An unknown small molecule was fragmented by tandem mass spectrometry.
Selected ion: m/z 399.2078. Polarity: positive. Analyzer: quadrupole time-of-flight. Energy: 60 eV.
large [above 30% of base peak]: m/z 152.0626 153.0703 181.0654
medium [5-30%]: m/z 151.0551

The [M+H]+ assignment implies a neutral mass of 399.2078 - 1.0073 = 398.2005 Da.
84 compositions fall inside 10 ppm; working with C26H26N2O2 (+2.8 ppm; RDBE 15).
Fragment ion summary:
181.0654 C13H9O+, loss of C13H18N2O
153.0703 C12H9+, loss of C14H18N2O2
152.0626 C12H8+, loss of C14H19N2O2
151.0551 C12H7+, loss of C14H20N2O2
Bond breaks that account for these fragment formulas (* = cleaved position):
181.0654 *C(=O)c1ccccc1-c1ccccc1
153.0703 *c1ccccc1-c1ccccc1
152.0626 *c1ccccc1-c1ccccc1
151.0551 *c1ccccc1-c1ccccc1
Assigned: N-benzyl-1-{[1,1'-biphenyl]-2-carbonyl}piperidine-4-carboxamide / C26H26N2O2 / O=C(NCc1ccccc1)C1CCN(C(=O)c2ccccc2-c2ccccc2)CC1
